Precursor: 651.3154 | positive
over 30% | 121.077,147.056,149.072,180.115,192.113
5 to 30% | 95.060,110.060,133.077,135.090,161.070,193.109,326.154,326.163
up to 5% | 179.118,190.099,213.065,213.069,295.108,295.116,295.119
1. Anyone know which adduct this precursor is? [2M+H]+
2. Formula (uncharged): C17H19N5O2
3. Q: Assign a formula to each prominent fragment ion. 192.113 C10H14N3O+; 180.115 C9H14N3O+; 161.070 C9H9N2O+; 149.072 C8H9N2O+; 147.056 C8H7N2O+; 121.077 C7H9N2+; 110.060 C6H8NO+; 95.060 C5H7N2+
4. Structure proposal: CN1C(=O)CC(CNc2nc3ccccc3o2)C1c1cnn(C)c1
5. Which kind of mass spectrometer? Bruker timsTOF Pro 2
6. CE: 60 eV
7. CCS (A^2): 256.9
